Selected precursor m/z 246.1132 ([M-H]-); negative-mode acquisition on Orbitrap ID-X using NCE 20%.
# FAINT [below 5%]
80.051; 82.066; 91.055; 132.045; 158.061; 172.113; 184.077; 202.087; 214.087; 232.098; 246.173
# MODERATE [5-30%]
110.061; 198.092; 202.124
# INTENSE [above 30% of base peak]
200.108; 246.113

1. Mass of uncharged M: 247.1208
2. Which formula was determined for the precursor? C14H16NO3-
3. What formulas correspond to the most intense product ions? 214.087 C13H12NO2-, 202.124 C13H16NO-, 200.108 C13H14NO-, 198.092 C13H12NO-, 110.061 C6H8NO-
4. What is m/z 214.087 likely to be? C13H12NO2-
5. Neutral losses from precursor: CO2 (carbon dioxide) to 202.124; CH2O2 (formic acid (or H2O + CO)) to 200.108
6. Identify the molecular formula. C14H17NO3
7. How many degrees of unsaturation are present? 7
8. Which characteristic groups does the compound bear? carboxylic acid; amide; benzene ring; piperidine
9. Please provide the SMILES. Cc1cccc(C(=O)N2CCCCC2C(=O)O)c1
10. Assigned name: 1-(3-METHYLBENZOYL)PIPERIDINE-2-CARBOXYLIC ACID
